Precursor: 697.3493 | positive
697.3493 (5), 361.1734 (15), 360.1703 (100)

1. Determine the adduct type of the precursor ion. [2M+Na]+
2. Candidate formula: C17H24FN3O3
3. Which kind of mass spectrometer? Bruker timsTOF Pro 2
4. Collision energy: 20 eV
5. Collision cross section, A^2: 273.1
